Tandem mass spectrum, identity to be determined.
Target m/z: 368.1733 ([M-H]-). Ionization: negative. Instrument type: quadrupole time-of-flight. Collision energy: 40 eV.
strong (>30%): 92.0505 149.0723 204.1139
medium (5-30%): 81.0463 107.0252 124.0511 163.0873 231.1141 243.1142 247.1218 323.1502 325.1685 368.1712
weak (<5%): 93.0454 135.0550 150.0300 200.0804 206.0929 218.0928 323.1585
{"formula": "C19H23N5O3", "smiles": "NC(=O)c1cc(NC(=O)C2CCCN(CC(=O)Nc3ccccc3)C2)c[nH]1"}
